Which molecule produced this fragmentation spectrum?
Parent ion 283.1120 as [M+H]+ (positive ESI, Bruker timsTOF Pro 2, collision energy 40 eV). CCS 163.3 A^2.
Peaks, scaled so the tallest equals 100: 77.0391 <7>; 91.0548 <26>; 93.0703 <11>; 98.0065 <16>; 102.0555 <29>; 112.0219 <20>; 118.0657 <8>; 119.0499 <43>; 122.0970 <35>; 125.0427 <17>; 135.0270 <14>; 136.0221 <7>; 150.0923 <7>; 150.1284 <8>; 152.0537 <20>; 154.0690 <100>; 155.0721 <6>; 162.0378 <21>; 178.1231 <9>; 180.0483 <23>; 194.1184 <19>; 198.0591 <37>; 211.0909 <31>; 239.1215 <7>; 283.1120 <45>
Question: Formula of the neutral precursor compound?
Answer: C13H18N2O3S
Question: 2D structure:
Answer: CC(C(=O)O)N(C)C(=O)c1scnc1C1CCCC1
Question: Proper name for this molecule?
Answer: 2-[1-(4-cyclopentyl-1,3-thiazol-5-yl)-N-methylformamido]propanoic acid
